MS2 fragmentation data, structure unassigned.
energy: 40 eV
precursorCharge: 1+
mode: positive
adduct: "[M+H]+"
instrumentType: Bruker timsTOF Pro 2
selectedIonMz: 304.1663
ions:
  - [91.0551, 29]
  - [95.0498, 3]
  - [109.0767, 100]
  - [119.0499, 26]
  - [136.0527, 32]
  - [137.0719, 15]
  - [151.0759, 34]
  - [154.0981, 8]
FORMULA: C16H21N3O3
SMILES: n1[nH]c(C)c(CC(=O)NCCc2ccc(O)c(OC)c2)c1C
